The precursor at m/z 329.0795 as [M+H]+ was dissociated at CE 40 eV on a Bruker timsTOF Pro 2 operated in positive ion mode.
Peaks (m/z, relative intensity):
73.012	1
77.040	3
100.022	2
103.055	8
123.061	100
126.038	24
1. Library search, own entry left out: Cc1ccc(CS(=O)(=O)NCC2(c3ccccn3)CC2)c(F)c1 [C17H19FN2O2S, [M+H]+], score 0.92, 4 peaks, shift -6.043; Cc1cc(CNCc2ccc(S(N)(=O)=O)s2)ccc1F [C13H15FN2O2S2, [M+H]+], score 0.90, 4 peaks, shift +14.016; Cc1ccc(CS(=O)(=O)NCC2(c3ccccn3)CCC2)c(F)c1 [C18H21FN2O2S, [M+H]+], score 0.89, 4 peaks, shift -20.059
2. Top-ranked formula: C14H17FN2O2S2
3. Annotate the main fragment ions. 123.061 C8H8F+
4. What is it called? 1-(2-fluoro-4-methylphenyl)-N-[1-(4-methyl-1,3-thiazol-2-yl)ethyl]methanesulfonamide
5. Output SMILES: Cc1ccc(CS(=O)(=O)NC(C)c2nc(C)cs2)c(F)c1
